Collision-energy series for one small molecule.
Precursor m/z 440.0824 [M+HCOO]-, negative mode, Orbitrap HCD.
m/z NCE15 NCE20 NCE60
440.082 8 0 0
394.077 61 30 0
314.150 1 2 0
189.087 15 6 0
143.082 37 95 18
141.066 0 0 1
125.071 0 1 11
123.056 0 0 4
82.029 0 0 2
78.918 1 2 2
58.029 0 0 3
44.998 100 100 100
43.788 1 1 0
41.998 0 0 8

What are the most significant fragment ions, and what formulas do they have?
394.077 C17H21BrN3O3-, 143.082 C6H11N2O2-, 125.071 C6H9N2O-
State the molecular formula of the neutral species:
C17H22BrN3O3
Annotation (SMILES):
NC(=O)CC1CN(C(=O)NCC2(c3cccc(Br)c3)CC2)CC1O
